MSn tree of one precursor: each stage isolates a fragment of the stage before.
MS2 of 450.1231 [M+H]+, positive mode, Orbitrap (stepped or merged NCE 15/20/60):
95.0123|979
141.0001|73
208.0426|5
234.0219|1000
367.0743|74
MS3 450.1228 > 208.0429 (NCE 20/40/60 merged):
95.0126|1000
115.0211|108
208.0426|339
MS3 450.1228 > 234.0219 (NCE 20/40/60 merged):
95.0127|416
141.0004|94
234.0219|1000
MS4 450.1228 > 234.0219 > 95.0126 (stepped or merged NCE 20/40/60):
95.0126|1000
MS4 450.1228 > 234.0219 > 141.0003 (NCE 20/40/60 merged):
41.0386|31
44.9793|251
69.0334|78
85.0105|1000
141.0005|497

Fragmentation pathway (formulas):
C22H20N5O4S+ -(C12H10N4O2)-> C10H10NO2S+
C22H20N5O4S+ -(C11H12N4O)-> C11H8NO3S+ -(C6H5NOS)-> C5H3O2+
Formula	C22H19N5O4S
Smiles	Cc1cc(NC(=O)c2ccco2)sc1C(=O)NC(C(=O)Nc1cn[nH]c1)c1ccccc1
